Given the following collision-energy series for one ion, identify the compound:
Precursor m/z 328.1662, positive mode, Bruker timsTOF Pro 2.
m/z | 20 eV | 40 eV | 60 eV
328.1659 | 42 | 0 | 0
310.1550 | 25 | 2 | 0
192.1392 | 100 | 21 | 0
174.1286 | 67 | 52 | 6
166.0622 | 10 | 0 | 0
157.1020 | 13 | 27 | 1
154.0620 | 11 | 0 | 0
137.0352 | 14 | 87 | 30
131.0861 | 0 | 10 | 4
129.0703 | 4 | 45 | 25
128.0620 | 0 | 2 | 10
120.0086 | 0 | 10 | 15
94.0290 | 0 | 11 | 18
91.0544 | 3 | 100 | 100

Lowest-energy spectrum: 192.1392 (C12H18NO+) on top. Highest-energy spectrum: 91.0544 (C7H7+) on top.
Q: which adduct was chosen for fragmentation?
[M+H]+
Assign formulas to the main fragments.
310.1550 C18H20N3O2+; 192.1392 C12H18NO+; 174.1286 C12H16N+; 166.0622 C7H8N3O2+; 157.1020 C12H13+; 154.0620 C6H8N3O2+; 137.0352 C6H5N2O2+; 129.0703 C10H9+
Formula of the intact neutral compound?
C18H21N3O3
SMILES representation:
NC(=O)c1c[nH]c(C(=O)N2CCCC2(CO)Cc2ccccc2)c1
